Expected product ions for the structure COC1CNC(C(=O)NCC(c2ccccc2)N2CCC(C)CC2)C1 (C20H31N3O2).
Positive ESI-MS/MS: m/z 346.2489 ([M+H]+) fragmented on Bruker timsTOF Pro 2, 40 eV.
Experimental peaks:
68.0497	42	C4H6N+
100.0759	100	C5H10NO+
100.1123	5	C6H14N+
103.0546	4	C8H7+
105.0701	6	C8H9+
120.0811	72	C8H10N+
148.0762	20	C9H10NO+
247.1449	3	C14H19N2O2+
